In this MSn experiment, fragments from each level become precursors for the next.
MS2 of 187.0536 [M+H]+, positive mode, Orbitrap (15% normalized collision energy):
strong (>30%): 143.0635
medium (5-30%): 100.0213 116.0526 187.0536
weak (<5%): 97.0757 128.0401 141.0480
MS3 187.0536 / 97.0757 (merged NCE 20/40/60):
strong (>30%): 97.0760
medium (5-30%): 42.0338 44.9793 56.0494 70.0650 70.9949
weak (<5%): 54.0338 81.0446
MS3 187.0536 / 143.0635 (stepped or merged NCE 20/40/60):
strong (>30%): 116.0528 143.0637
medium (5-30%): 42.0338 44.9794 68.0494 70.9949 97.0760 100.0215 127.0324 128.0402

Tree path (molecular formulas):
C7H11N2O2S+, minus CO2 gives C6H11N2S+
{"formula": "C7H10N2O2S", "name": "2-(dimethylamino)-2-(1,3-thiazol-4-yl)acetic acid", "smiles": "CN(C)C(C(=O)O)c1cscn1"}
